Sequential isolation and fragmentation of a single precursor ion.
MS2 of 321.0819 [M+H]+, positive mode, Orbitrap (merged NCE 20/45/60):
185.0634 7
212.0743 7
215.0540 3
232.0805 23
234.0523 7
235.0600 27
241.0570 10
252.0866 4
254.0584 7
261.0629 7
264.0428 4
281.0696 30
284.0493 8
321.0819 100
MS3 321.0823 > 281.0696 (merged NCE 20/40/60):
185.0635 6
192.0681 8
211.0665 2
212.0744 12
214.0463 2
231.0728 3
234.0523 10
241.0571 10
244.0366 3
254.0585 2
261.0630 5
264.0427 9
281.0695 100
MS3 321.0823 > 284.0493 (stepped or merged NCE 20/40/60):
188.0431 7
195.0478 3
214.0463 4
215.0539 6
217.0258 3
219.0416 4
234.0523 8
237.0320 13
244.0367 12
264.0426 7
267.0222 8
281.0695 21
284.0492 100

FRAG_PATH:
C14H11F6N2+ -(F2H2)-> C14H9F4N2+
C14H11F6N2+ -(FH4N)-> C14H7F5N+
{"formula": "C14H10F6N2", "smiles": "Nc1ccc(-c2ccc(N)cc2C(F)(F)F)c(C(F)(F)F)c1"}
